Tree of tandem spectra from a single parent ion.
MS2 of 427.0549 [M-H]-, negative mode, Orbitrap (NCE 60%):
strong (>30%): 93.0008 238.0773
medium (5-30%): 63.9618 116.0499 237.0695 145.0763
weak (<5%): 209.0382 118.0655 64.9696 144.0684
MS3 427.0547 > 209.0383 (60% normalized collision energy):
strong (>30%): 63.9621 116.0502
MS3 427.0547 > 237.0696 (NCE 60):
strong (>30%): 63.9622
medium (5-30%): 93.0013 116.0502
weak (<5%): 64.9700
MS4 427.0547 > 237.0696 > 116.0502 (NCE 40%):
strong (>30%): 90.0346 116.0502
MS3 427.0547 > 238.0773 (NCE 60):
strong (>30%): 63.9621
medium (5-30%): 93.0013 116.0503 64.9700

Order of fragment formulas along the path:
C18H20ClN2O4S2- -(C9H11ClO2S)-> C9H9N2O2S-
C18H20ClN2O4S2- -(C7H7ClO2S)-> C11H13N2O2S- -(C3H7NO2S)-> C8H6N-
formula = C18H21ClN2O4S2
smiles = c1cc(CS(=O)(=O)Nc2ccc3c(c2)CN(S(=O)(=O)CC)CC3)ccc1Cl
